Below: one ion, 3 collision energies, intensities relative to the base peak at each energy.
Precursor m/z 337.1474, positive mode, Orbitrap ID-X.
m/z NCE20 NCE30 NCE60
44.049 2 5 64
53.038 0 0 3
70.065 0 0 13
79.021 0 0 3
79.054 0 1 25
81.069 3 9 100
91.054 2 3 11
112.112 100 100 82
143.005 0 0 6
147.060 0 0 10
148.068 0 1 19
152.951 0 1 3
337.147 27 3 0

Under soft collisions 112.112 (C7H14N+) leads; under hard collisions 81.069 (C6H9+) leads.
ADDUCT: [M+H-H2O]+
FRAGMENTS: 148.068 C10H9F+, 147.060 C10H8F+, 112.112 C7H14N+, 91.054 C7H7+, 81.069 C6H9+, 79.054 C6H7+, 70.065 C4H8N+, 44.049 C2H6N+
FORMULA: C18H24ClFN2O2
SMILES: CN(CC1(O)CCCC1)C(=O)NC1CC(c2ccc(F)c(Cl)c2)C1
NAME: 3-[3-(3-chloro-4-fluorophenyl)cyclobutyl]-1-[(1-hydroxycyclopentyl)methyl]-1-methylurea
